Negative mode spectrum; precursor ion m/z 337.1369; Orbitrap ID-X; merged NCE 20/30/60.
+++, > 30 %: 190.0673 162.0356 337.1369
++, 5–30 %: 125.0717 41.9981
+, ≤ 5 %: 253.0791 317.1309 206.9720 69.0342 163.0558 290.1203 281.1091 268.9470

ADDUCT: [M-H]-
PRECURSOR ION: C17H19F2N2O3-
DIAGNOSTIC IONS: 41.9981 = cyanate
FORMULA: C17H20F2N2O3
SMILES: NC(=O)C1(O)CCN(C(=O)C2(c3ccc(F)cc3F)CCC2)CC1
